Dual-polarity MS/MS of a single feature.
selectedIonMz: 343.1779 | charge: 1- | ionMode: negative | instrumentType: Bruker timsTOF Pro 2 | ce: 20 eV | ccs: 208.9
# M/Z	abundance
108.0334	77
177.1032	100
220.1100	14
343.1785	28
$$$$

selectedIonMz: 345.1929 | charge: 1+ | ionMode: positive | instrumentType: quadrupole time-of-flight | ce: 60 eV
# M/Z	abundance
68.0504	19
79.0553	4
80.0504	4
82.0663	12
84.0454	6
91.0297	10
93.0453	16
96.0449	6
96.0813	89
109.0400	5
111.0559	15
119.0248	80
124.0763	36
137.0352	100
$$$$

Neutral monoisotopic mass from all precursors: 344.1852 from 343.1779 as [M-H]-, 344.1856 from 345.1929 as [M+H]+.
- what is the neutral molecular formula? C18H24N4O3
- Fragment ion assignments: from the [M+H]+ precursor, 137.0352 C6H5N2O2+; 124.0763 C7H10NO+; 119.0248 C6H3N2O+; 96.0813 C6H10N+; 68.0504 C4H6N+
- Please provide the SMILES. c1cc(OC2CCCC2)ncc1NC(=O)NC1CC(=O)N(C2CC2)C1
